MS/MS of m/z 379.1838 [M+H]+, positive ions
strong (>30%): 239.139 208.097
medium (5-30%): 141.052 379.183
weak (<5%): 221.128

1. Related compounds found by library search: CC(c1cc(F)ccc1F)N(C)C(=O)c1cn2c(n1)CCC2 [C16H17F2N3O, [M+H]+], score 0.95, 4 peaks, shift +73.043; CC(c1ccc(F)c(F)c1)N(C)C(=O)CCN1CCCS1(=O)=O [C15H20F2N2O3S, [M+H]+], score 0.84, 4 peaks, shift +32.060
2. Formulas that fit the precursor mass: C14H30Cl2F2N4O (+0.1 ppm), C15H27F5N2OS (+0.3 ppm), C20H24F2N2O3 (+2.7 ppm), C10H22F4N8O3 (+3.8 ppm); 81 CHNOPSFCl formulas within 10 ppm
3. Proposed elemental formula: C20H24F2N2O3
4. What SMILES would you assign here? CC(c1ccc(F)c(F)c1)N(C)C(=O)CCN1C(=O)C2CCCCC2C1=O
5. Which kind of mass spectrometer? Bruker timsTOF Pro 2
6. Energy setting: 20 eV
7. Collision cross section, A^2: 190.9
